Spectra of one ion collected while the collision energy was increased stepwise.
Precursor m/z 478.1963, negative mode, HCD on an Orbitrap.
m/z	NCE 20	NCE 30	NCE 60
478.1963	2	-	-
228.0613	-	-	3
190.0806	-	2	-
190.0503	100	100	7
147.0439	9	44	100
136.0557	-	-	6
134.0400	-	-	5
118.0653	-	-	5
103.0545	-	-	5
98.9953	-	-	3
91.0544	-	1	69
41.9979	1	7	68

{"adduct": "[M-H]-", "fragments": "190.0503 C10H8NO3-, 91.0544 C7H7-, 41.9979 CNO-", "formula": "C27H27F2N3O3", "smiles": "O=C(O)C(Cc1ccccc1)NC(=O)N1CCN(C(c2ccc(F)cc2)c2ccc(F)cc2)CC1"}
